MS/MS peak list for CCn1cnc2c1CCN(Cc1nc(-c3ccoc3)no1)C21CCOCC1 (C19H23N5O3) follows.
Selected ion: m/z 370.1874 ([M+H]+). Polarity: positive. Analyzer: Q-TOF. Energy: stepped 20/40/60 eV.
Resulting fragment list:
> 30 % | 163.1232 [C10H15N2+],370.1885 [C19H24N5O3+]
5–30 % | 121.0401 [C6H5N2O+],147.0916 [C9H11N2+],148.0958,175.1231 [C11H15N2+],176.1208 [C10H14N3+],190.1342 [C11H16N3+],193.1339 [C11H17N2O+],204.1499 [C12H18N3+],234.1606 [C13H20N3O+]
≤ 5 % | 187.1228 [C12H15N2+]
